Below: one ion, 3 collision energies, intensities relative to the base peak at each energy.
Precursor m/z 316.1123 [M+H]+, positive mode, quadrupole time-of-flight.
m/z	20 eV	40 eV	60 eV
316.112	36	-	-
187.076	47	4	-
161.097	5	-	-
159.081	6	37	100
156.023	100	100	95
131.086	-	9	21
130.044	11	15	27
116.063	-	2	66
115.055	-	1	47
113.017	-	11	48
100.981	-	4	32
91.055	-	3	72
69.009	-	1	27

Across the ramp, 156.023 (C5H6N3OS+) is the base peak at the low end and 159.081 (C11H11O+) at the high end.
MolecularFormula: C16H17N3O2S. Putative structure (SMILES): CCc1nnc(NC(=O)Cc2coc3cc(C)cc(C)c23)s1.
